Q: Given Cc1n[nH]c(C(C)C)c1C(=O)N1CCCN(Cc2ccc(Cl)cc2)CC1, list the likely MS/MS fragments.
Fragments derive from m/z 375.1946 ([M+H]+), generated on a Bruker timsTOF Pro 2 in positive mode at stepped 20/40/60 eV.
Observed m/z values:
mass_to_charge <- c(123.0558, 123.0923, 125.0158, 133.0767, 136.0634, 151.0873, 225.1159, 375.1951)
height <- c(6, 5, 23, 4, 4, 100, 56, 35)
ann <- c("C6H7N2O+", "C7H11N2+", "C7H6Cl+", "C8H9N2+", NA, "C8H11N2O+", "C12H18ClN2+", "C20H28ClN4O+")
CCS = 187.9
